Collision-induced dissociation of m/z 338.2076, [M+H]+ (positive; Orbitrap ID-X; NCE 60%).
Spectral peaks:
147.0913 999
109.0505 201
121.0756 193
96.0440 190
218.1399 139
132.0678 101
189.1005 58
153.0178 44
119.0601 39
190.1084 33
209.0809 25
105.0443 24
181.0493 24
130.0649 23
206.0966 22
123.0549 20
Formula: C18H23N7
Smiles: N1(c2c(CCC)c(C)nc3ncnn23)CCN(c2ccccn2)CC1
Name: 1-{5-METHYL-6-PROPYL-[1,2,4]TRIAZOLO[1,5-A]PYRIMIDIN-7-YL}-4-(PYRIDIN-2-YL)PIPERAZINE
